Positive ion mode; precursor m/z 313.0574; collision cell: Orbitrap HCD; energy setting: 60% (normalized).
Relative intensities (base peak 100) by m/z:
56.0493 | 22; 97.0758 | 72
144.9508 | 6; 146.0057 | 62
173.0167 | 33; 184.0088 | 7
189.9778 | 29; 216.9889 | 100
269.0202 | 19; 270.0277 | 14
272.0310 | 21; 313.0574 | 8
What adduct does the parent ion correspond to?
[M+H]+
So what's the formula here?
C15H12N4S2
Structural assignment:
c1(-n2nc(C)cc2C)ncnc2scc(-c3cccs3)c12
